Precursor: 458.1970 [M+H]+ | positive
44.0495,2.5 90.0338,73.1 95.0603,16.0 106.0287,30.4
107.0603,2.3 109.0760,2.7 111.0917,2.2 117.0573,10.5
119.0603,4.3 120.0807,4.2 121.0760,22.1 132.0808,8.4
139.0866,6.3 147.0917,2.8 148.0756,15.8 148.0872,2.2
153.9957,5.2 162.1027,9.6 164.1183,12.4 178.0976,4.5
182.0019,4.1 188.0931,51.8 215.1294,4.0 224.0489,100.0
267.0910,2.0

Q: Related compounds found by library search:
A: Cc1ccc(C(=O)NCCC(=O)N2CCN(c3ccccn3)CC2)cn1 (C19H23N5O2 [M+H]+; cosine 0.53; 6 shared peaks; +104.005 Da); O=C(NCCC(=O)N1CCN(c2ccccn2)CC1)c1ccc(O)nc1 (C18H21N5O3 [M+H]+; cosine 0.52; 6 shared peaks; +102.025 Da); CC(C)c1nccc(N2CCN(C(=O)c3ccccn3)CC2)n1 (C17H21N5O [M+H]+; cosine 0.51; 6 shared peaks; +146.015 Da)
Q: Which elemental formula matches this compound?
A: C21H27N7O3S
Q: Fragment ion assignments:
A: 224.0489 C9H10N3O2S+; 106.0287 C6H4NO+; 90.0338 C6H4N+
Q: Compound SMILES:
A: CC(C)n1nnc2cc(S(=O)(=O)N(C)CC(=O)N3CCN(c4ccccn4)CC3)ccc21
Q: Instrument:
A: Orbitrap ID-X
Q: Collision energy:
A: NCE 60%
